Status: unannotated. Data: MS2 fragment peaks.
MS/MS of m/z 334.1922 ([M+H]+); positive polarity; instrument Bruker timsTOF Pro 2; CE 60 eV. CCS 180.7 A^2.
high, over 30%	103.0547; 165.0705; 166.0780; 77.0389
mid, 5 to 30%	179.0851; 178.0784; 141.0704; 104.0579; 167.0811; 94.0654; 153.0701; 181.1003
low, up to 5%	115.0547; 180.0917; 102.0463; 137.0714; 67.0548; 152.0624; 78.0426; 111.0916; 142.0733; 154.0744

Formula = C21H23N3O
Smiles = C1(C#N)CCN(C(=O)NC(Cc2ccccc2)c2ccccc2)CC1
